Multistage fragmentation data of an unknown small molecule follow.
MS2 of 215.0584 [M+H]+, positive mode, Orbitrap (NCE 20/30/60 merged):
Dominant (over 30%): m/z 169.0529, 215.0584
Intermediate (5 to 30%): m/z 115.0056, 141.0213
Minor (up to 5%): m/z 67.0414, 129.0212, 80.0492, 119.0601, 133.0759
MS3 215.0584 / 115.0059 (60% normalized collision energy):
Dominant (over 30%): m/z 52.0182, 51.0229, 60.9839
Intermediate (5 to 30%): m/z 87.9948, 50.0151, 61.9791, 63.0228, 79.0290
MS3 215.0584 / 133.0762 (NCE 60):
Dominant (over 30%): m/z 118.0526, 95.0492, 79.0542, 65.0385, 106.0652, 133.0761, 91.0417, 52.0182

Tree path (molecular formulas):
C9H12ClN2O2+, minus C5H8O2 gives C4H4ClN2+
C9H12ClN2O2+, minus CH3ClO2 gives C8H9N2+
{"formula": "C9H11ClN2O2", "smiles": "CC(C(=O)O)n1cc(Cl)c(C2CC2)n1", "name": "2-(4-chloro-3-cyclopropyl-1H-pyrazol-1-yl)propanoic acid"}
